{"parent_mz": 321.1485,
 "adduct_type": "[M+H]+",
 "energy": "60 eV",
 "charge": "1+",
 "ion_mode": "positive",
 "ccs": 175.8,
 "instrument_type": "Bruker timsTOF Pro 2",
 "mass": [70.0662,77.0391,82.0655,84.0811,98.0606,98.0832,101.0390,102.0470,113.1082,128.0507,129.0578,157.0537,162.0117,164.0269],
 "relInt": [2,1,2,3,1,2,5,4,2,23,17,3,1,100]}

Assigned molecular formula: C16H21ClN4O. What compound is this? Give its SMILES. CN1CCN(C(=O)Cc2c[nH]c3cc(Cl)ccc23)C(CN)C1.
